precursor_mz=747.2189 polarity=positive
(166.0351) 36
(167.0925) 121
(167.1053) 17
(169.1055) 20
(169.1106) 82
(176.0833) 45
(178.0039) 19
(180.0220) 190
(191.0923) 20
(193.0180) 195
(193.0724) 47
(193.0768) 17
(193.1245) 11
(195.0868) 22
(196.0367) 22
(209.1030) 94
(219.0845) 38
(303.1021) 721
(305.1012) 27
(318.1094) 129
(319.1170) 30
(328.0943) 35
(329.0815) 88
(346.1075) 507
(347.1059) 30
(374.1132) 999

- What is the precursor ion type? [2M+H]+
- Suggest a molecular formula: C16H16ClN7O2
- Best-matching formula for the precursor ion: C32H33Cl2N14O4+
- Peak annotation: 193.0724 C8H9N4O2+, 167.0925 C7H11N4O+
- Annotated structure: O=C(c1cn(-c2ccccc2Cl)nn1)N1CCCC(c2nc(=O)[nH][nH]2)C1
- Instrument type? Bruker timsTOF Pro 2
- Collision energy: 40 eV
- CCS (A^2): 258.0
